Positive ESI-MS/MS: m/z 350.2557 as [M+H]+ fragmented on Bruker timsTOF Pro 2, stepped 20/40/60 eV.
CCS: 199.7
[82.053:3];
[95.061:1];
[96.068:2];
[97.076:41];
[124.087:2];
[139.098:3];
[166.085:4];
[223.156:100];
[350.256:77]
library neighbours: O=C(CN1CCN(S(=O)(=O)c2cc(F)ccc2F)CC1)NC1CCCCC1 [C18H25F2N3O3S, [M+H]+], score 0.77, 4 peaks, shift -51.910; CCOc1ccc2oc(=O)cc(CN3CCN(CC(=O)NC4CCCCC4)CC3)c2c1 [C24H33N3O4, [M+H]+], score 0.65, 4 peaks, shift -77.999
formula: C18H31N5O2
fragments: 223.156 C11H19N4O+, 97.076 C5H9N2+, 82.053 C4H6N2+
smiles: CC1CCCCN1C(=O)CN1CCN(c2noc(C(C)(C)C)n2)CC1
name: 2-[4-(5-tert-butyl-1,2,4-oxadiazol-3-yl)piperazin-1-yl]-1-(2-methylpiperidin-1-yl)ethan-1-one
